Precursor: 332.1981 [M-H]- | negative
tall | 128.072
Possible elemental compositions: C18H27N3O3 (+0.4 ppm), C16H29F2N3S (+1.1 ppm), C13H28ClN7O (+3.0 ppm); 17 CHNOPSFCl formulas within 10 ppm
Best-fit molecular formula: C18H27N3O3
Substructure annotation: carboxylic acid; tertiary amine; urea; benzene ring; piperidine
Structure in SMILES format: OC(=O)C1CCCN(C(=O)NC(Cc2ccccc2)CN(C)C)C1
Which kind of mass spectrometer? Bruker timsTOF Pro 2
Which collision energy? 60 eV
CCS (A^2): 183.0
